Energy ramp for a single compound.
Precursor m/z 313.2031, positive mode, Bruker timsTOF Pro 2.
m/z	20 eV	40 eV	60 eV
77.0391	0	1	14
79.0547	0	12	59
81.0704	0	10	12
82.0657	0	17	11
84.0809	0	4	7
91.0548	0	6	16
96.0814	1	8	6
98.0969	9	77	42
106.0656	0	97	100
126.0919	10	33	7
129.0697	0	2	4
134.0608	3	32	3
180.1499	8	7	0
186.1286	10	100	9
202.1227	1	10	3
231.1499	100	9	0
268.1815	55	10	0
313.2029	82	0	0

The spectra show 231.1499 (C14H19N2O+) as the strongest signal at low energy, with 106.0656 (C7H8N+) taking its place at high energy.
Q: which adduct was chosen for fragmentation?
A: [M+H]+
Q: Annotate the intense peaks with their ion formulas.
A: 268.1815 C17H22N3+, 231.1499 C14H19N2O+, 186.1286 C13H16N+, 134.0608 C8H8NO+, 126.0919 C7H12NO+, 106.0656 C7H8N+, 98.0969 C6H12N+, 91.0548 C7H7+
Q: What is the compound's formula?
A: C18H24N4O
Q: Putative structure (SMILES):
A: n1(CC2CCCCN2C(C(N)=O)c2ccccc2)cc(C)cn1
